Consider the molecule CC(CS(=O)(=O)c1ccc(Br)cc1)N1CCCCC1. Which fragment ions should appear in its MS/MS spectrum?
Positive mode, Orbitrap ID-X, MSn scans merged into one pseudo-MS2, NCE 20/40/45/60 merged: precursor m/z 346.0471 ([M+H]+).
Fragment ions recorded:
strong (>30%): 112.1118 346.0467
medium (5-30%): 41.0386 56.0494 69.0697 126.1274
weak (<5%): 44.0495 55.0542 58.0650 84.0805 85.0882
